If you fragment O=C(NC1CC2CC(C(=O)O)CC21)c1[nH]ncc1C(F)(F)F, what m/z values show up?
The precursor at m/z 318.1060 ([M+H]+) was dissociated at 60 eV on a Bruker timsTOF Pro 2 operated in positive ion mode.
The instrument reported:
77.0389:88[C6H5+] 87.0045:13 91.0546:96[C7H7+] 93.0707:51 114.9991:2 115.9944:3 120.0197:96[C5H2N3O+] 143.0059:36 163.0122:100[C5H2F3N2O+]
Ion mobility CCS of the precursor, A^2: 167.1
